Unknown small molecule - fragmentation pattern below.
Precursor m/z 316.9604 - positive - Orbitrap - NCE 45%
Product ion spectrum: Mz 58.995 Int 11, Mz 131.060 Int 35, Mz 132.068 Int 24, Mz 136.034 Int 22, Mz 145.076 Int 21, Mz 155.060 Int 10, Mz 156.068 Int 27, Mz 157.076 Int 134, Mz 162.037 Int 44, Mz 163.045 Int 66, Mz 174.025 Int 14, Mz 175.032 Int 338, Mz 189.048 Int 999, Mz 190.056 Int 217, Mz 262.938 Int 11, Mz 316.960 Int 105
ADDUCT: [M+H]+
FORMULA: C10H9IN2S
SMILES: Cc1sc(C)c(-c2ccncn2)c1I
